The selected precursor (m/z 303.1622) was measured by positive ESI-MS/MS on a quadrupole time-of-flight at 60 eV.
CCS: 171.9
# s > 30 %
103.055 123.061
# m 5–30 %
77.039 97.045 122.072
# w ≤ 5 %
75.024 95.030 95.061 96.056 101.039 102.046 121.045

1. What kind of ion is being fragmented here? [M+H]+
2. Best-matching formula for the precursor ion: C16H20FN4O+
3. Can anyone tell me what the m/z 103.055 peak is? C8H7+
4. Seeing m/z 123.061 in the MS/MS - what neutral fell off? C8H12N4O
5. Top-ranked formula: C16H19FN4O
6. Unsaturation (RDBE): 9
7. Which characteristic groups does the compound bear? amide, benzene ring, aryl fluoride
8. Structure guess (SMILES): Cc1ccc(F)cc1CN(C)C(=O)C1CCc2nncn2C1
